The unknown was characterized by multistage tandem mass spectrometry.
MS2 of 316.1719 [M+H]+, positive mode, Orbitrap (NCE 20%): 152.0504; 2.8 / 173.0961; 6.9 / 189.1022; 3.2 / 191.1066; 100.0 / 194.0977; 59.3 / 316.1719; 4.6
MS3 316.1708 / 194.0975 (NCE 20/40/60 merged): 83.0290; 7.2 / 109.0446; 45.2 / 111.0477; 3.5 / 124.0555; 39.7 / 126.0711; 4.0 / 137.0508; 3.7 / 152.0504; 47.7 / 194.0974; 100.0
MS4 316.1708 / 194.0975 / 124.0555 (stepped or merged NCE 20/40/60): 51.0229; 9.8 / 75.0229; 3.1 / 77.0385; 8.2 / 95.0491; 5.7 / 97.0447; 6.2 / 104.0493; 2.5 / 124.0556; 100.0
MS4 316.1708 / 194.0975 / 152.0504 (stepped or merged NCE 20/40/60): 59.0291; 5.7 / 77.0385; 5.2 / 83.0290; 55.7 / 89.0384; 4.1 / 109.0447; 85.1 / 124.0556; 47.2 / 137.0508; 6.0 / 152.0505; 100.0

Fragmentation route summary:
C19H23FNO2+, minus C8H10O gives C11H13FNO+, minus C4H6O gives C7H7FN+
C19H23FNO2+, minus C8H10O gives C11H13FNO+, minus C3H6 gives C8H7FNO+
{"formula": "C19H22FNO2", "smiles": "COc1ccc(CCCC(=O)Nc2cccc(F)c2C)c(C)c1"}
